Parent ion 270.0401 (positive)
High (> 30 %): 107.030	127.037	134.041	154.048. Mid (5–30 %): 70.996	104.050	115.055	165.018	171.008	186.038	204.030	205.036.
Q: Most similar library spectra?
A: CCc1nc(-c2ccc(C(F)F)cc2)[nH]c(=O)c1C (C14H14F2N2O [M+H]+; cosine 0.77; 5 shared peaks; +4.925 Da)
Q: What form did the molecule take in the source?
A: [M+H]+
Q: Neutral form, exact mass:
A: 269.0322
Q: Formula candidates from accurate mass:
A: C14H7NO5 (+1.5 ppm), C12H9F2NO2S (+2.3 ppm), C12H4FN5O2 (-7.7 ppm); 29 CHNOPSFCl formulas within 10 ppm
Q: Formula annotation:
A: C12H9F2NO2S
Q: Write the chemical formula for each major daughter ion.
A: 127.037 C7H5F2+
Q: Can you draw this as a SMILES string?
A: Cc1nc(-c2ccc(C(F)F)cc2)sc1C(=O)O
Q: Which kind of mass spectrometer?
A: Bruker timsTOF Pro 2
Q: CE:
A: 60 eV
Q: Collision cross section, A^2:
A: 157.5
